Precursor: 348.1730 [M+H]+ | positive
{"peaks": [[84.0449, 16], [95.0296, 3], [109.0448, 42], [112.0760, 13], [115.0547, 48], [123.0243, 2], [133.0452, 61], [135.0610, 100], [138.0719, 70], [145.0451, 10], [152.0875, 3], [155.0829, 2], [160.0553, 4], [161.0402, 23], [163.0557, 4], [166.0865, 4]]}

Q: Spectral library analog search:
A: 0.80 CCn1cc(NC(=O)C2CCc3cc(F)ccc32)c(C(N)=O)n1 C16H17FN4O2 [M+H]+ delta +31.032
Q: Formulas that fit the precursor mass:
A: C18H22FN3O3 (+3.5 ppm), C14H21N9S (+4.8 ppm), C15H26ClF4NO (+5.2 ppm), C15H23F6NO (-7.7 ppm); 51 CHNOPSFCl formulas within 10 ppm
Q: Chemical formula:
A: C18H22FN3O3
Q: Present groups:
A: amide, lactam, benzene ring, aryl fluoride
Q: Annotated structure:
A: CN1C(=O)CC(C(=O)NC2CCNC(=O)CC2)C1c1ccc(F)cc1
Q: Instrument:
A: Bruker timsTOF Pro 2
Q: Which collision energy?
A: 60 eV
Q: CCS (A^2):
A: 177.5
